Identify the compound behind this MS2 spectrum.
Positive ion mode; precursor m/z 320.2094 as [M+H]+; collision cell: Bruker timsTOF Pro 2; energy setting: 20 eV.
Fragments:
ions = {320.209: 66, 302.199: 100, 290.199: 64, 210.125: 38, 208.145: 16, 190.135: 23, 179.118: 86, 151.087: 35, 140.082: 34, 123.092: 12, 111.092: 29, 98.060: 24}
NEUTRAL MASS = 319.2008
FRAGMENTS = 302.199 C16H24N5O+; 290.199 C15H24N5O+; 210.125 C10H16N3O2+; 179.118 C10H15N2O+; 151.087 C8H11N2O+
FORMULA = C16H25N5O2
SMILES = CCCc1nc(CNC2CCOC2c2c(C)nn(C)c2C)no1
